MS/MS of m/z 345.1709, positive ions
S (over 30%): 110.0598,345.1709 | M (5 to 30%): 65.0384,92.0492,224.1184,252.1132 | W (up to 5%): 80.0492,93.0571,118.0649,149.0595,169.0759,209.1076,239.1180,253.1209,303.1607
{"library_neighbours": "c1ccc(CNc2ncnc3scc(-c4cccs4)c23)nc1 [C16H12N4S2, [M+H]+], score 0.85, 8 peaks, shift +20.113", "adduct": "[M+H]+", "neutral_mass": "344.1637", "formula": "C21H20N4O", "precursor_ion": "C21H21N4O+", "smiles": "Cc1ccc(-c2nc(C)c3c(n2)N(Cc2ccccn2)C(=O)CC3)cc1", "instrument": "Orbitrap ID-X", "collision_energy": "merged NCE 20/60"}
